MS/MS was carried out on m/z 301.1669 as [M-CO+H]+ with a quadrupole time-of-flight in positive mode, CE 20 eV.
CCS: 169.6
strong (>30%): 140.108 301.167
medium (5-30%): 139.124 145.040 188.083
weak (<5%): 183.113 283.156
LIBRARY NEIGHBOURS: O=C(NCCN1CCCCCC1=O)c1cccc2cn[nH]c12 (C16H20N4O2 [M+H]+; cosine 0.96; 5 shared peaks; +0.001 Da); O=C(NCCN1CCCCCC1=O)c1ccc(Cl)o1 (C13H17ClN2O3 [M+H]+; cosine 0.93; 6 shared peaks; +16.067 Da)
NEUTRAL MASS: 328.1535
FORMULA: C17H20N4O3
FRAGMENTS: 283.156 C16H19N4O+, 140.108 C8H14NO+
NAME: 3-{1-[4-(4H-1,2,4-triazol-4-yl)benzoyl]piperidin-3-yl}propanoic acid
SMILES: c1cc(C(=O)N2CCCC(CCC(=O)O)C2)ccc1-n1cnnc1
